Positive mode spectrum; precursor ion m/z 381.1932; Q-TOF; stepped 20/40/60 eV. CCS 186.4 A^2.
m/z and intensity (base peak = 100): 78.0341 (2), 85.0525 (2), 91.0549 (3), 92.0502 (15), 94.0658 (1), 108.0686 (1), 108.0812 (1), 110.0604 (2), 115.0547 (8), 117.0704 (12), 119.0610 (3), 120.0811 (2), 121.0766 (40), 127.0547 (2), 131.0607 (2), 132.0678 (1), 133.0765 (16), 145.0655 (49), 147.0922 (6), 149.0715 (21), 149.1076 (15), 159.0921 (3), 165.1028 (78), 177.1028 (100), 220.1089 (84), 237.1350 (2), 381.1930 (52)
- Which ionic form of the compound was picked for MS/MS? [M+H]+
- MONOISOTOPIC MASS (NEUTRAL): 380.1848
- Formula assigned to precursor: C21H25N4O3+
- Major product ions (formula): 220.1089 C11H14N3O2+, 177.1028 C10H13N2O+, 165.1028 C9H13N2O+, 145.0655 C10H9O+, 121.0766 C7H9N2+
- Peak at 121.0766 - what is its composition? C7H9N2+
- Which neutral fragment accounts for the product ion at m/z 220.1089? C10H11NO
- Proposed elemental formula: C21H24N4O3
- Ring/double-bond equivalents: 12
- Notes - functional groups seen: aniline nitrogen; urea; benzene ring; pyridine; morpholine; furan
- In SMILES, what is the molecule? CC(NC(=O)NCc1cccnc1N1CCOCC1)c1cc2ccccc2o1
- Which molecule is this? 3-[1-(1-benzofuran-2-yl)ethyl]-1-{[2-(morpholin-4-yl)pyridin-3-yl]methyl}urea
